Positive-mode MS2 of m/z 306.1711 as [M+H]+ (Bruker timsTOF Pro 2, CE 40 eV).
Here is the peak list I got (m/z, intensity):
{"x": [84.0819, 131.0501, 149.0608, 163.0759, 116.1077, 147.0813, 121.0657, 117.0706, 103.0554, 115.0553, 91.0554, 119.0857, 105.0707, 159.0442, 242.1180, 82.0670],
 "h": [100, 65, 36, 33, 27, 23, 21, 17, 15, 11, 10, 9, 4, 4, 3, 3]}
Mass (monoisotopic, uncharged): 305.1627. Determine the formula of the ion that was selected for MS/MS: C17H24NO4+. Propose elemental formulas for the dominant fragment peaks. 163.0759 C10H11O2+, 149.0608 C9H9O2+, 131.0501 C9H7O+, 116.1077 C6H14NO+, 84.0819 C5H10N+. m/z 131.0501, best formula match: C9H7O+. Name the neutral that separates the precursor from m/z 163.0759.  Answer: C7H13NO2. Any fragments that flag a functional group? 91.0554 = benzyl/tropylium, 84.0819 = tetrahydropyridinium (piperidine type). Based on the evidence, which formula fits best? C17H23NO4. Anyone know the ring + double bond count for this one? 7. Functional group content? ester, amide, methoxy, benzene ring, piperidine. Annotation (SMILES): COC(=O)c1ccc(CCC(=O)N2CCC(OC)CC2)cc1.
